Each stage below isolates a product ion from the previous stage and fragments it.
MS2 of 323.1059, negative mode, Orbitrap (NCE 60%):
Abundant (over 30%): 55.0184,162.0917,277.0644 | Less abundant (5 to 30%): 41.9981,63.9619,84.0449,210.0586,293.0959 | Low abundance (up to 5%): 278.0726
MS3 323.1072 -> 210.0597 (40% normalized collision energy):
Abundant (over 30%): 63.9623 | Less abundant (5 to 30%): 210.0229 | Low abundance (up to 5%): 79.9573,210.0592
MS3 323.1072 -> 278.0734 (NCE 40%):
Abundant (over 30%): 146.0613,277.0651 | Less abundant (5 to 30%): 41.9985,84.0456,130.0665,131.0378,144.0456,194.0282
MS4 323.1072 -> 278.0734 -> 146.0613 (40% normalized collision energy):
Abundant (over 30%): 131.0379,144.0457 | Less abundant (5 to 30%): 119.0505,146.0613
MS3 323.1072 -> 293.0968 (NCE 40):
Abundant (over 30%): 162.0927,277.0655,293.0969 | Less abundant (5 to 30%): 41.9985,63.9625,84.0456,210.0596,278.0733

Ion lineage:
C15H19N2O4S- -(C5H7NO2)-> C10H12NO2S-
C15H19N2O4S- -(C2H5O)-> C13H14N2O3S-
C15H19N2O4S- -(CH2O)-> C14H17N2O3S-
Adduct: [M-H]-
Formula: C15H20N2O4S
Smiles: C1CCN(C)c2cc(S(=O)(=O)NC(=O)C3(C)COC3)ccc21
